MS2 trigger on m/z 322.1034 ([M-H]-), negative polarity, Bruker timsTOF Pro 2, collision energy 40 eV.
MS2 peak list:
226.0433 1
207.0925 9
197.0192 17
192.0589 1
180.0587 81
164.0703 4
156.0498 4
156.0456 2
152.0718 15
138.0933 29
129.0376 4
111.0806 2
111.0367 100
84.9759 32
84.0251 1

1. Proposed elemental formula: C15H18FN3O2S
2. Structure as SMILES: C1CCCC1C(=O)N1CSCC1C(=O)Nc1ccc(F)cn1
